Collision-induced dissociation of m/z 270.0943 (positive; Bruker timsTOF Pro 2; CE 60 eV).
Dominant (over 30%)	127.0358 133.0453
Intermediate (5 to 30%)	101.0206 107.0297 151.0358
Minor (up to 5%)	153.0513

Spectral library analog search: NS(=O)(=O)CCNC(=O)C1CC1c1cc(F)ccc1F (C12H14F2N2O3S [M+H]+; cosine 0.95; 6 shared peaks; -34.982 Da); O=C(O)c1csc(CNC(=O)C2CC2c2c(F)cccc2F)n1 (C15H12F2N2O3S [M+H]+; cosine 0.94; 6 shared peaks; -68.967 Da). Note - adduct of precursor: [M+H]+. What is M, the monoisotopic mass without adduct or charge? 269.0863. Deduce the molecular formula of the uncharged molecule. C13H13F2NO3. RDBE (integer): 7. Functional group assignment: carboxylic acid, amide, benzene ring, aryl fluoride. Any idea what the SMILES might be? O=C(O)CCNC(=O)C1CC1c1cc(F)ccc1F.
